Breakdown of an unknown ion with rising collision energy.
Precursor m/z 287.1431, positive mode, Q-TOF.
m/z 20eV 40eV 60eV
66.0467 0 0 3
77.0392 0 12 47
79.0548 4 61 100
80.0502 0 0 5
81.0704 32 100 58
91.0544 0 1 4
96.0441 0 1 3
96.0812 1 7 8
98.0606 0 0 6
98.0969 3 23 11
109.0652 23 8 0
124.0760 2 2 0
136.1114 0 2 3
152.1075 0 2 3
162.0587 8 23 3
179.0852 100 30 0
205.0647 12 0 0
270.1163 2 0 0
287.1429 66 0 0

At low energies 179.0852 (C6H15N2O2S+) dominates the spectrum; 79.0548 (C6H7+) does so at high energies.
1. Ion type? [M+H]+
2. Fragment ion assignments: 205.0647 C7H13N2O3S+; 179.0852 C6H15N2O2S+; 162.0587 C6H12NO2S+; 109.0652 C7H9O+; 98.0969 C6H12N+; 81.0704 C6H9+; 79.0548 C6H7+; 77.0392 C6H5+
3. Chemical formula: C13H22N2O3S
4. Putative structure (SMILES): NS(=O)(=O)CC1CCCN(C(=O)C2CC2C2CC2)C1
5. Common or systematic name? {1-[(1R,2S)-[1,1'-bi(cyclopropane)]-2-carbonyl]piperidin-3-yl}methanesulfonamide
